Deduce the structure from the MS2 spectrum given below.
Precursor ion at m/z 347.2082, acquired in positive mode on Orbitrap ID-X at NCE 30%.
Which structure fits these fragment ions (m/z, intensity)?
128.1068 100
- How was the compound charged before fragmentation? [M+H]+
- What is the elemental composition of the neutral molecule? C18H26N4O3
- Annotated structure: CC(C)(C(=O)N1CCN(C(=O)c2ccccn2)CC1)N1CCOCC1
